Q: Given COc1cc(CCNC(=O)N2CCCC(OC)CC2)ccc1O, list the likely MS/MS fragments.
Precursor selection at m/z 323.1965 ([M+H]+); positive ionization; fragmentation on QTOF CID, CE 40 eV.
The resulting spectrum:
m/e & intensity & annotation \\
81.0700 & 17 & C6H9+ \\
96.0810 & 17 & C6H10N+ \\
98.0968 & 97 & C6H12N+ \\
102.0552 & 100 &  \\
124.0759 & 11 & C7H10NO+ \\
130.1227 & 12 & C7H16NO+ \\
151.0755 & 14 & C9H11O2+ \\
156.1025 & 26 & C8H14NO2+ \\
Collision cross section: 174.3
